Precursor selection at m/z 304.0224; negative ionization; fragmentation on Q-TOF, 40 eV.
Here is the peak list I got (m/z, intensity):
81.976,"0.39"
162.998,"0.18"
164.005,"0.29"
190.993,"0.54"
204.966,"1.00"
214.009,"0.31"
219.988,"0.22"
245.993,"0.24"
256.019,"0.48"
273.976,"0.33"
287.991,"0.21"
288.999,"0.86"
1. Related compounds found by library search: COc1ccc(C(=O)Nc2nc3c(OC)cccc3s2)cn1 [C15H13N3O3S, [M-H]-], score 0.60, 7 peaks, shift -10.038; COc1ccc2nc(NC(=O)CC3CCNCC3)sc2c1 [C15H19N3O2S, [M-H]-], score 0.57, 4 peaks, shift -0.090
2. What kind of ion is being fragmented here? [M-H]-
3. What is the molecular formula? C13H11N3O2S2
4. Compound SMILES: C(=O)(Nc1nc2c(OC)cccc2s1)c1csnc1C
